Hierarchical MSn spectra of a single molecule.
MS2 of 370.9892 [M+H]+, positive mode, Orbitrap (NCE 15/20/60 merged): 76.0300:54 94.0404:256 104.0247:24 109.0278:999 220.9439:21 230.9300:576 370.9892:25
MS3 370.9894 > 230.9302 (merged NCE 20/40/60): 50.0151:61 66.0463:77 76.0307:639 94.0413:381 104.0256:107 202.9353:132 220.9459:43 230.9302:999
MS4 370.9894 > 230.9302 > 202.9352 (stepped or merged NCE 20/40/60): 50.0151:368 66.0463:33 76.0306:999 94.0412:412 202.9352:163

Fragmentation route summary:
C13H12IN2O3+ -(C6H8N2O2)-> C7H4IO+ -(CO)-> C6H4I+
formula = C13H11IN2O3
class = Benzene and substituted derivatives / Benzoic acids and derivatives
smiles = Cc1occc1C(=O)NNC(=O)c1ccccc1I
